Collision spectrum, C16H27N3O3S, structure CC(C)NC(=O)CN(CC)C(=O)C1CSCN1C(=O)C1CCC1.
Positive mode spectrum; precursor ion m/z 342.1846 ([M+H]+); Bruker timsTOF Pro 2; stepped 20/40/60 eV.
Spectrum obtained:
|| MZ || norm. int. || ion ||
|| 83.0491 || 0.44 || C5H7O+ ||
|| 88.0215 || 0.33 || C3H6NS+ ||
|| 145.1338 || 0.12 || C7H17N2O+ ||
|| 170.0637 || 0.97 || C8H12NOS+ ||
|| 198.0587 || 1.00 || C9H12NO2S+ ||
|| 200.0559 || 0.06 ||  ||
|| 283.1108 || 0.33 || C13H19N2O3S+ ||
